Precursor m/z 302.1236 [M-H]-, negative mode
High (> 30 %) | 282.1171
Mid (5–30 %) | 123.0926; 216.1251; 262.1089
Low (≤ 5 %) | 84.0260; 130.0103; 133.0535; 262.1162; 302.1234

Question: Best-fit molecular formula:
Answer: C12H16F3N5O
Question: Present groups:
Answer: amide; secondary amine; piperidine; trifluoromethyl
Question: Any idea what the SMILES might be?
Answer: O=C(NC1CC1C(F)(F)F)c1cnnn1C1CCNCC1
Question: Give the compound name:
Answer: rac-1-(piperidin-4-yl)-N-[(1R,2R)-2-(trifluoromethyl)cyclopropyl]-1H-1,2,3-triazole-5-carboxamide
Question: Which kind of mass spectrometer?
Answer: Bruker timsTOF Pro 2
Question: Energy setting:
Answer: 20 eV
Question: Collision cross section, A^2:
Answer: 177.1
